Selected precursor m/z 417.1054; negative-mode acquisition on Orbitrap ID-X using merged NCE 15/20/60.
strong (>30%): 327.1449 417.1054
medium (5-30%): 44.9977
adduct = [M+Cl]-
formula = C18H23FN2O4S
precursor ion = C18H23ClFN2O4S-
smiles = CS(=O)(=O)CC1CCCN(C(=O)C2CC(=O)N(c3cccc(F)c3)C2)C1
